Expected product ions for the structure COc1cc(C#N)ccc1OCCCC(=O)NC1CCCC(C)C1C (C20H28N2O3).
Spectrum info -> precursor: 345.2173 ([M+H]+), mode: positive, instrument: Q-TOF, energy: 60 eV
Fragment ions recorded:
- tall [30-100%]: 86.061 [C4H8NO+]
- medium [5-30%]: 135.032 [C7H5NO2+] 150.056 [C8H8NO2+]
- short [0-5%]: 69.072 [C5H9+] 147.033 [C8H5NO2+]
